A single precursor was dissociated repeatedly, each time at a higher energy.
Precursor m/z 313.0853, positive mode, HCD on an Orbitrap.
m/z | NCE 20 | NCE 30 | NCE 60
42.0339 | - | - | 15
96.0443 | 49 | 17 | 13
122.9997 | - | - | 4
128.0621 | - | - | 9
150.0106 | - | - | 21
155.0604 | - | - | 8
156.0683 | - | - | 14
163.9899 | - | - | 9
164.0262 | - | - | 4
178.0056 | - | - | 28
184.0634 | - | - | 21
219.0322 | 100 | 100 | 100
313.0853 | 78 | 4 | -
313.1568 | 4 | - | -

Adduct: [M+H]+
Fragments: 219.0322 C11H8ClN2O+, 156.0683 C10H8N2+
Formula: C16H13ClN4O
Smiles: Cn1cc(C(=O)Nc2ccncc2)c(-c2ccccc2Cl)n1
